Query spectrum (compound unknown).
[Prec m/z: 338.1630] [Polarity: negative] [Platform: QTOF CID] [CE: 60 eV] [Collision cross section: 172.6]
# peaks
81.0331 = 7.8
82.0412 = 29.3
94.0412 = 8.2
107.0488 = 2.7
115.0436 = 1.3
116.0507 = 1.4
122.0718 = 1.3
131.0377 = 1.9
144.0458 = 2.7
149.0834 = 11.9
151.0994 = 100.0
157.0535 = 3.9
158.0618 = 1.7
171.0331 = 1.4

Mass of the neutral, [M-H]- basis: 338.1630 + 1.0073 = 339.1703 Da
formula_candidates=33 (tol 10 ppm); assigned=C18H21N5O2; error=+2.2 ppm; rdbe=11
Which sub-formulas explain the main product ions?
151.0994 C7H11N4-, loss of C11H9NO2
149.0834 C7H9N4-, loss of C11H11NO2
94.0412 C4H4N3-, loss of C14H16N2O2
82.0412 C3H4N3-, loss of C15H16N2O2
81.0331 C5H5O-, loss of C13H15N5O
Annotation: COc1cccc2[nH]cc(CC(=O)N3CCCC(c4nnc[nH]4)C3)c12, C18H21N5O2
